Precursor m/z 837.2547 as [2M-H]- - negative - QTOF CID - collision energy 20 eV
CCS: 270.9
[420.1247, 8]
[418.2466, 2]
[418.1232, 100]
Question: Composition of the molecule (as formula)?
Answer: C23H21N3O3S
Question: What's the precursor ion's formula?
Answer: C46H41N6O6S2-
Question: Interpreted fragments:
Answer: 418.1232 C23H20N3O3S-
